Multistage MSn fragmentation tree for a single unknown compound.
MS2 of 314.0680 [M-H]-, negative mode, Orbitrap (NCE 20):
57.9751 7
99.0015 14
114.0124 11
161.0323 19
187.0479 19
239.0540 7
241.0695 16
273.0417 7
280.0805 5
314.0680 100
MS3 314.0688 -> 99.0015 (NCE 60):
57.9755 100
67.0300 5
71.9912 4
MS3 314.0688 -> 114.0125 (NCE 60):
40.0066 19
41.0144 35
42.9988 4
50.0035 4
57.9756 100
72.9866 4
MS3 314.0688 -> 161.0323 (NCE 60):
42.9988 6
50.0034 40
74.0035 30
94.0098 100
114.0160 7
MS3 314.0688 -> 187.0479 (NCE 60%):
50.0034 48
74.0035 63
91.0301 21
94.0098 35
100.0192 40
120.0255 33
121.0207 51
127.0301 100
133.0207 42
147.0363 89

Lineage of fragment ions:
C12H11F3N5S- -(C9H8F3N3)-> C3H3N2S-
C12H11F3N5S- -(C9H7F3N2)-> C3H4N3S-
C12H11F3N5S- -(C6H7N3S)-> C6H4F3N2-
C12H11F3N5S- -(C4H5N3S)-> C8H6F3N2-
{"formula": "C12H12F3N5S", "smiles": "Cc1nnc(N2CC(Nc3ccc(C(F)(F)F)cn3)C2)s1", "name": "N-[1-(5-Methyl-1,3,4-thiadiazol-2-yl)azetidin-3-yl]-5-(trifluoromethyl)pyridin-2-amine"}
